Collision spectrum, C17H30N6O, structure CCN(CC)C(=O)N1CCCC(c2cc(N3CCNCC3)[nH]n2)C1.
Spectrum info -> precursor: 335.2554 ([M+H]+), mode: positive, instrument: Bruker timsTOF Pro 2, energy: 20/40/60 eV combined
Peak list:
DOMINANT (over 30%): [219.125 [C11H15N4O+], 262.167 [C13H20N5O+], 335.256 [C17H31N6O+]]
INTERMEDIATE (5 to 30%): [122.072 [C6H8N3+], 234.172 [C12H20N5+]]
MINOR (up to 5%): [110.072 [C5H8N3+], 148.089 [C8H10N3+], 162.103 [C9H12N3+], 176.119 [C10H14N3+], 191.130 [C10H15N4+], 193.109 [C9H13N4O+], 202.099 [C11H12N3O+]]
